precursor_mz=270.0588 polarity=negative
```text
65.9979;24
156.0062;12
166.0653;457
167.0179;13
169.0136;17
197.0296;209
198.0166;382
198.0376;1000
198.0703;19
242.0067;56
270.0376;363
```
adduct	[M-H]-
candidate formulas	C12H11F2NO4 (+1.7 ppm), C15H13NO2S (-2.3 ppm), C8H10FN7OS (+3.4 ppm); 14 CHNOPSFCl formulas within 5 ppm
formula	C15H13NO2S
fragments	198.0376 C12H8NS-; 197.0296 C12H7NS-; 166.0653 C12H8N-
rdbe	10
class	Benzothiazines
smiles	O=C(O)CCN1c2ccccc2Sc2ccccc21
instrument	Orbitrap ID-X
collision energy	stepped or merged NCE 20/30/60
